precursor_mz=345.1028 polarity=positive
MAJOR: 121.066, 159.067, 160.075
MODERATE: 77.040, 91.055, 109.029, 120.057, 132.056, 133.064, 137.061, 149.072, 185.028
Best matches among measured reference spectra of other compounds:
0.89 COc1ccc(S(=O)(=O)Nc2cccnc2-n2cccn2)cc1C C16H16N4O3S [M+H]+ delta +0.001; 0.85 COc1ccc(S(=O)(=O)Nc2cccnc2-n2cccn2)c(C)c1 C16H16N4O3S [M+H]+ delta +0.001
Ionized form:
[M+H]+
Elemental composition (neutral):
C16H16N4O3S
Which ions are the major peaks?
185.028 C8H9O3S+; 159.067 C8H7N4+; 121.066 C8H9O+; 91.055 C7H7+; 77.040 C6H5+
Any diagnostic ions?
77.040 = phenyl
Structural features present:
sulfonamide; benzene ring; pyridine; pyrazole
SMILES:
CCOc1ccc(S(=O)(=O)Nc2cccnc2-n2cccn2)cc1
Which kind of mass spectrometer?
Bruker timsTOF Pro 2
Which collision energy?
40 eV
CCS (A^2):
175.6
